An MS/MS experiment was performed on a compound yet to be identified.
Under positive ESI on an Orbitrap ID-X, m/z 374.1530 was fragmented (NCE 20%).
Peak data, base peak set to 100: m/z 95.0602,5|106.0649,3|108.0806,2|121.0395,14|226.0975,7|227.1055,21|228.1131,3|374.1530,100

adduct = [M+H]+
neutral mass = 373.1460
precursor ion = C19H24N3O3S+
formula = C19H23N3O3S
rdbe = 10
groups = sulfone, urea, benzene ring, pyridine
smiles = O=C(Nc1cccnc1)Nc1cccc(CS(=O)(=O)C2CCCCC2)c1
